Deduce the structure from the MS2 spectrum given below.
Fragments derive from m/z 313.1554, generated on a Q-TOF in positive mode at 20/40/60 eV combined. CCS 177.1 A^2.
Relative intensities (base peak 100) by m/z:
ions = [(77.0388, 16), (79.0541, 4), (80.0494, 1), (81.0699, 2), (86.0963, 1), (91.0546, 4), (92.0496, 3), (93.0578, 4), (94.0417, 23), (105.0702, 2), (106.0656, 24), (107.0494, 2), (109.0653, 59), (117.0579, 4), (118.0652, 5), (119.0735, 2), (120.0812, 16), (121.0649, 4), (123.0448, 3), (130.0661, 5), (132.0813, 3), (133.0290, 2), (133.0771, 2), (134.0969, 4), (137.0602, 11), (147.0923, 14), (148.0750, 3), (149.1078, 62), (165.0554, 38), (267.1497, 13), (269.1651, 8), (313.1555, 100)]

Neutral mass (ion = [M+H]+): 313.1554 - 1.0073 = 312.1481 Da.
We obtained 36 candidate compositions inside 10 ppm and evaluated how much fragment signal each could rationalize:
C15H21FN2O4 -1.3 ppm, 93%
C18H20N2O3 +2.3 ppm, 99%
C15H24N2O3S -8.5 ppm, 93%
With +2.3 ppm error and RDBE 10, C18H20N2O3 fits the fragments better than the alternatives.
So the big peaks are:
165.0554 C9H9O3+, loss of C9H12N2
149.1078 C9H13N2+, loss of C9H8O3
109.0653 C7H9O+, loss of C11H12N2O2
106.0656 C7H8N+, loss of C11H13NO3
94.0417 C6H6O+, loss of C12H15N2O2
Candidate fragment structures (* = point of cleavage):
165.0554 *C(C(=O)O)c1cccc(OC)c1
149.1078 *N1CCC(c2cccnc2)C1
109.0653 *c1cccc(OC)c1
94.0417 *Oc1cccc(*)c1
Final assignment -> 2-(3-methoxyphenyl)-2-[3-(pyridin-3-yl)pyrrolidin-1-yl]acetic acid, C18H20N2O3, c1ccncc1C1CCN(C(C(=O)O)c2cccc(OC)c2)C1
